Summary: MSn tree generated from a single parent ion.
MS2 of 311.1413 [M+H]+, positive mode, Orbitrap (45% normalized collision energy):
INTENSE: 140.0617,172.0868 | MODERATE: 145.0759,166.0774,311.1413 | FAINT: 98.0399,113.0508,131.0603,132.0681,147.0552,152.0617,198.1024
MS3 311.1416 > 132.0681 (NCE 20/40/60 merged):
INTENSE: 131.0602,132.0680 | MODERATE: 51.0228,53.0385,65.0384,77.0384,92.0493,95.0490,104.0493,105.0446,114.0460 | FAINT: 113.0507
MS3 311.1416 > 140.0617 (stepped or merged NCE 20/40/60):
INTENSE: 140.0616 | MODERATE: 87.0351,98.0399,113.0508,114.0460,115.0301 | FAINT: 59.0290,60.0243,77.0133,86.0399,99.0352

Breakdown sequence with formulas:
C16H16FN6+ -(C10H9N3)-> C6H7FN3+
Molecular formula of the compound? C16H15FN6
2D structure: Fc1cnc(N2CCN(c3cnc4ccccc4n3)CC2)nc1
